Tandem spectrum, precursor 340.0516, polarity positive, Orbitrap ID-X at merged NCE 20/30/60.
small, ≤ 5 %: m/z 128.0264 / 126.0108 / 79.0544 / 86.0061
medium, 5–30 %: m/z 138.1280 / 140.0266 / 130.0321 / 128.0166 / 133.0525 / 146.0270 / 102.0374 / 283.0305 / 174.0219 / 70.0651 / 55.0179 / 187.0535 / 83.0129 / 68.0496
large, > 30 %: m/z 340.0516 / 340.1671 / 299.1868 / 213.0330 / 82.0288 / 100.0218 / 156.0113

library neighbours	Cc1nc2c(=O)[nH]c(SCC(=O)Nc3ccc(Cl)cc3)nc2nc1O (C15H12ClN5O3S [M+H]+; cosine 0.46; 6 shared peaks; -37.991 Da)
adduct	[M+H]+
formula	C14H14ClN3O3S
precursor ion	C14H15ClN3O3S+
fragments	213.0330 C8H9N2O3S+; 156.0113 C6H6NO2S+; 140.0266 C7H7ClN+
smiles	Cn1c(SCC(=O)Nc2ccc(Cl)cc2)cc(=O)n(C)c1=O
